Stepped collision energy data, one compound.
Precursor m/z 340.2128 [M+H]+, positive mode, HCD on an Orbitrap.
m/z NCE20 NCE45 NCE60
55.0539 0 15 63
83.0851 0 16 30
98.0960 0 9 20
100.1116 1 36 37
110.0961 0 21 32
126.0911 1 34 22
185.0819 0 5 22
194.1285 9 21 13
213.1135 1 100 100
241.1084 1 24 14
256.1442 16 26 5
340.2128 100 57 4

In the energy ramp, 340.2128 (C19H26N5O+) starts as the base peak and 213.1135 (C12H13N4+) ends as it.
1. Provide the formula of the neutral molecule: C19H25N5O
2. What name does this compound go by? 3-(3-METHYLPIPERIDINE-1-CARBONYL)-1-{PYRIDO[2,3-B]PYRAZIN-7-YL}PIPERIDINE
3. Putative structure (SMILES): CC1CCCN(C(=O)C2CCCN(c3cnc4nccnc4c3)C2)C1
